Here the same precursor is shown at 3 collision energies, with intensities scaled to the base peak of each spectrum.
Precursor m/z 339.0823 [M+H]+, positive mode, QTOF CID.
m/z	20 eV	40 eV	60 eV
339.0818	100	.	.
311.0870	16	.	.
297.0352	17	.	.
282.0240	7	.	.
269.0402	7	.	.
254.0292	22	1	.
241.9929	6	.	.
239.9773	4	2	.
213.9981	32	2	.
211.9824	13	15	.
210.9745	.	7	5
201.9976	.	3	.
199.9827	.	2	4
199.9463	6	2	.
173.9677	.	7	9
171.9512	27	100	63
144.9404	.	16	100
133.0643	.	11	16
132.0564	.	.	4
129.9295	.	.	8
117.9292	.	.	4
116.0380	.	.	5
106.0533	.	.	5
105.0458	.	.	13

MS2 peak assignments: 311.0870 C13H20BrN4+; 297.0352 C11H14BrN4O+; 254.0292 C10H13BrN3+; 213.9981 C7H9BrN3+; 211.9824 C7H7BrN3+; 171.9512 C4H3BrN3+. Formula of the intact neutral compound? C14H19BrN4O. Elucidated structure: C=CCN(C(=O)c1nc(NC(C)C)ncc1Br)C1CC1.
